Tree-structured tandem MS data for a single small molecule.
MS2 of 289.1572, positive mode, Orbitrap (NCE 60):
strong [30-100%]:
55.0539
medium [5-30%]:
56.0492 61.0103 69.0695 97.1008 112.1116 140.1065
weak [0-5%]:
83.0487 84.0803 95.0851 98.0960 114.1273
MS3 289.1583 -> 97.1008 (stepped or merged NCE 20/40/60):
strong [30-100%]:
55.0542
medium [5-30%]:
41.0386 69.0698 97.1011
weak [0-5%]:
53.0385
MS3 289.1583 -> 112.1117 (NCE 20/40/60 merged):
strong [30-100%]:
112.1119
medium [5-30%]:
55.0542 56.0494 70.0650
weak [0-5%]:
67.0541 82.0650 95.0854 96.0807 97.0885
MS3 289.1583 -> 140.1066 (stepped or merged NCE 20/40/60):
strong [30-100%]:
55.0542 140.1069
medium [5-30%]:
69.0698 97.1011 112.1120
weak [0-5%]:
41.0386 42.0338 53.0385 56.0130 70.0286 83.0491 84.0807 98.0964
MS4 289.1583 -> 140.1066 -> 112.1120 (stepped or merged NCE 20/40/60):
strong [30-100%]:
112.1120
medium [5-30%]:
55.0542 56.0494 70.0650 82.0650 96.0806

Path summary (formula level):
C13H25N2O3S+ -(C6H12N2O3S)-> C7H13+
C13H25N2O3S+ -(C6H11NO3S)-> C7H14N+
C13H25N2O3S+ -(C5H11NO2S)-> C8H14NO+ -(CO)-> C7H14N+
Fragmented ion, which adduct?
[M+H]+
Anyone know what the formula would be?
C13H24N2O3S
Name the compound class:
Organic acids and derivatives > Carboxylic acids and derivatives
Propose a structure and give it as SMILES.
CSCCC(NC(=O)N1CC(C)CC(C)C1)C(=O)O
